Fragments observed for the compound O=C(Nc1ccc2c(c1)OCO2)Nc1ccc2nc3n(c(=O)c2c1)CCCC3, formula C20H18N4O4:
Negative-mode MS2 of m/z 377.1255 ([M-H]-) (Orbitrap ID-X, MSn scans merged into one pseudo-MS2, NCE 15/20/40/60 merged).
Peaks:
strong (>30%): 214.0986 [C12H12N3O-]
medium (5-30%): 212.0464 [C11H6N3O2-] 199.0749 [C11H9N3O-] 186.0671 [C10H8N3O-] 185.0593 [C10H7N3O-] 173.0593 [C9H7N3O-] 158.0484 [C9H6N2O-] 158.0359 [C8H4N3O-] 41.9984 [CNO-]
weak (<5%): 240.0779 [C13H10N3O2-] 117.0459 [C7H5N2-] 77.0145 66.0349
